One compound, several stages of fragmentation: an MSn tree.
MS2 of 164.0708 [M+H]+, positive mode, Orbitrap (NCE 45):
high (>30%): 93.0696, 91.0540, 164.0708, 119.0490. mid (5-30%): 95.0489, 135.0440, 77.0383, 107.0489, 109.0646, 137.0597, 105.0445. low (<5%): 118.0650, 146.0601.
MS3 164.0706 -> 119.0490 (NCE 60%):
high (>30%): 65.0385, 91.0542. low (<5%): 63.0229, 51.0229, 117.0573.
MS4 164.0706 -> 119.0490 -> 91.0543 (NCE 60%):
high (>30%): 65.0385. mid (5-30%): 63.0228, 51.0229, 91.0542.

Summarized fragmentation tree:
C9H10NO2+ -(CH3NO)-> C8H7O+ -(CO)-> C7H7+
formula: C9H9NO2
smiles: O=C(O)c1ccc2c(c1)CNC2
name: Isoindoline-5-carboxylic acid
